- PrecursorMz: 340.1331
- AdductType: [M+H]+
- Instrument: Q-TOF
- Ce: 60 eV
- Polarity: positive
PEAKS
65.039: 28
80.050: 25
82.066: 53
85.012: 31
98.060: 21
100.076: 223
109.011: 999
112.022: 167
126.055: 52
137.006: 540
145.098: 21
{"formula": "C15H21N3O4S", "smiles": "CC(=O)NC(CC(=O)N1CCCC(O)(C(N)=O)C1)c1cccs1", "name": "1-[3-acetamido-3-(thiophen-2-yl)propanoyl]-3-hydroxypiperidine-3-carboxamide"}
